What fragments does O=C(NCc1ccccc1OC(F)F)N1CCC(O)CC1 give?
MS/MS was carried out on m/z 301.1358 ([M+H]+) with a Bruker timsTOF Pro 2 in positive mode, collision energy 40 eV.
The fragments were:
67.054 (5)[C5H7+] 82.065 (4)[C5H8N+] 84.081 (100)[C5H10N+] 85.065 (3)[C5H9O+] 91.055 (2) 100.039 (4)[C4H6NO2+] 102.092 (17)[C5H12NO+] 107.049 (31)[C7H7O+] 109.045 (56)[C7H6F+] 128.071 (20)[C6H10NO2+] 134.060 (40)[C8H8NO+] 157.046 (15)[C8H7F2O+].
Ion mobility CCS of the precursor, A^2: 165.9
